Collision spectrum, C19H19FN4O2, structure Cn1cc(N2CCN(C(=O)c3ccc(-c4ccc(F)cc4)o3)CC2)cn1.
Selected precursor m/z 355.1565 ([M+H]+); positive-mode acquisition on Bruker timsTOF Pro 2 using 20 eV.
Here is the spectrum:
msms = [(133.0455, 3), (165.1141, 5), (189.0355, 100), (193.1092, 12), (232.0777, 15), (258.0937, 3), (312.1151, 12), (355.1574, 77)]
